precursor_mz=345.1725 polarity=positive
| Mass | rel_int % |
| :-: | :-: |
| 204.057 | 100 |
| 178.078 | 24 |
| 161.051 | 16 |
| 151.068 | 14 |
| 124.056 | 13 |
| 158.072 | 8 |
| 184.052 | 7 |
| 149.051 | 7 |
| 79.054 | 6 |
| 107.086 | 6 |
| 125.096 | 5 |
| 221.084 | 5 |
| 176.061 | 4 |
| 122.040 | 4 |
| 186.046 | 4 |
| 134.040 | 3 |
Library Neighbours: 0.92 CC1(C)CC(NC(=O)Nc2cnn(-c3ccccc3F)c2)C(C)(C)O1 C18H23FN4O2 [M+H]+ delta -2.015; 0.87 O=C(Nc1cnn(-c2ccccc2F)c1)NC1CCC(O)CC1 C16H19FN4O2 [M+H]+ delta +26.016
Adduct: [M+H]+
Candidate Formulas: C18H21FN4O2 (+1.1 ppm), C11H26F2N6S2 (+6.9 ppm), C11H26FN4O5P (+8.0 ppm), C10H22F2N6O5 (+9.4 ppm); 52 CHNOPSFCl formulas within 10 ppm
Formula: C18H21FN4O2
Smiles: O=C(Nc1cnn(-c2ccccc2F)c1)NC1CCCC2OCCC12
Instrument: Bruker timsTOF Pro 2
Collision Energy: 40 eV
Ccs: 190.9
